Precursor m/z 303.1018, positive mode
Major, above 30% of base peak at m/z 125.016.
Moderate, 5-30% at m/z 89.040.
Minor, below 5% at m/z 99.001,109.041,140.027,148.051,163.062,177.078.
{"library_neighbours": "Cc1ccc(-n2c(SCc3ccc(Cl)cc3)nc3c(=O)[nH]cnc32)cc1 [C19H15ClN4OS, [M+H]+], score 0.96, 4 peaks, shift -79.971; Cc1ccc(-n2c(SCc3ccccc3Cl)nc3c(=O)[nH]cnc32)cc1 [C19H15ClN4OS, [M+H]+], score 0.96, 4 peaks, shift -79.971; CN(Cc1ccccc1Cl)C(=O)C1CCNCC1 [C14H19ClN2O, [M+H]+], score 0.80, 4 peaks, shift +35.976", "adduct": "[M+H]+", "formula": "C15H15ClN4O", "precursor_ion": "C15H16ClN4O+", "diagnostic_ions": "125.016 = chlorobenzyl", "groups": "benzene ring, pyrimidine, aryl chloride", "smiles": "C(C)N(Cc1ccccc1Cl)c1ncnc2onc(C)c12", "name": "N-[(2-chlorophenyl)methyl]-N-ethyl-3-methyl-[1,2]oxazolo[5,4-d]pyrimidin-4-amine", "instrument": "Bruker timsTOF Pro 2", "collision_energy": "40 eV", "ccs": "166.1"}
